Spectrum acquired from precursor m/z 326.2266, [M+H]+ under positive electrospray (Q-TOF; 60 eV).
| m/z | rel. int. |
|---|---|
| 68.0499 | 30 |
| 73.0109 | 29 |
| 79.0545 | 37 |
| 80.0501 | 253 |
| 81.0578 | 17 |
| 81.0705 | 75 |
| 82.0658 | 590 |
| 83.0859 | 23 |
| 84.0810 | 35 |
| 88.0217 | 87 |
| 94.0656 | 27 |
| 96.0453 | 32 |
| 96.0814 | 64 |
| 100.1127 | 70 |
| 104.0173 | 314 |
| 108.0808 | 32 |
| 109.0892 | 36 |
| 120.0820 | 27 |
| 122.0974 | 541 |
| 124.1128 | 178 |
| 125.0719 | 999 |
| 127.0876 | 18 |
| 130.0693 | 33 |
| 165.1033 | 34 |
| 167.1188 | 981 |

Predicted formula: C17H31N3OS. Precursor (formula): C17H32N3OS+. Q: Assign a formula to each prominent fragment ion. 167.1188 C9H15N2O+, 125.0719 C6H9N2O+, 82.0658 C5H8N+. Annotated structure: CCC1(CC)CN(C(=O)NCC2CCN(C3CC3)C2)CCS1. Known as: N-[(1-cyclopropylpyrrolidin-3-yl)methyl]-2,2-diethylthiomorpholine-4-carboxamide.
